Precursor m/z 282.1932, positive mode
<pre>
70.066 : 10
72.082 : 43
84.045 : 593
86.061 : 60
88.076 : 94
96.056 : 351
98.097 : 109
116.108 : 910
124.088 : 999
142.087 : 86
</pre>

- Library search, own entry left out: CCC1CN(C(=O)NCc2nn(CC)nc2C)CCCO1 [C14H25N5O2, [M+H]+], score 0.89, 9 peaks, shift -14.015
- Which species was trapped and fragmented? [M+H]+
- Formula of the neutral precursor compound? C13H23N5O2
- Peak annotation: 142.087 C7H12NO2+, 124.088 C6H10N3+, 116.108 C6H14NO+, 98.097 C6H12N+, 96.056 C4H6N3+, 88.076 C4H10NO+, 86.061 C4H8NO+, 84.045 C4H6NO+
- Output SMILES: O=C(NCc1nn(CC)nc1C)N1CCCOCC1C
- MS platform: Bruker timsTOF Pro 2
- Which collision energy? 40 eV
- CCS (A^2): 168.5
